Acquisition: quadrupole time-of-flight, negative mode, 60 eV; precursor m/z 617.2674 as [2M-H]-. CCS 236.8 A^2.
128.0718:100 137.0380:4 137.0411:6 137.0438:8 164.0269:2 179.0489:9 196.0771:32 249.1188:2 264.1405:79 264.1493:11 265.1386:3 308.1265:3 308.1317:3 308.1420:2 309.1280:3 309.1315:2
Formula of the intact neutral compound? C16H20FNO4. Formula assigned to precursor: C32H39F2N2O8-. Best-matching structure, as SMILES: COc1ccc(CCC(=O)N2CCCC(C(=O)O)C2)cc1F. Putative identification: 1-[3-(3-fluoro-4-methoxyphenyl)propanoyl]piperidine-3-carboxylic acid.
